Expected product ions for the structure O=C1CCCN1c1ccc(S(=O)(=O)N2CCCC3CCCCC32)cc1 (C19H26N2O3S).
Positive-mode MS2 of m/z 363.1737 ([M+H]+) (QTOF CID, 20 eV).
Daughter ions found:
81.0706	11.0 "C6H9+"
123.1172	14.0 "C9H15+"
138.1281	12.9 "C9H16N+"
160.0763	6.2 "C10H10NO+"
176.0711	5.6
224.0382	84.0 "C10H10NO3S+"
241.0647	16.7
253.0647	6.0
363.1746	100.0 "C19H27N2O3S+"
